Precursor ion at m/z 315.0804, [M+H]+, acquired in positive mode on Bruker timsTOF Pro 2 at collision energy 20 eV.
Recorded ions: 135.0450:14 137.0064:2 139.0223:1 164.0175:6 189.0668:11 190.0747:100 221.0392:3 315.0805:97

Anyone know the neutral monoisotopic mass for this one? 314.0725. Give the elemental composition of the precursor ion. C16H15N2O3S+. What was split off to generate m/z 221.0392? C6H6O. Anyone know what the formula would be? C16H14N2O3S. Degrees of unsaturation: 11. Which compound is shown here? 2-({[5-(2-methoxyphenyl)-1,3,4-oxadiazol-2-yl]methyl}sulfanyl)phenol. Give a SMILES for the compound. COc1ccccc1-c1nnc(CSc2ccccc2O)o1.
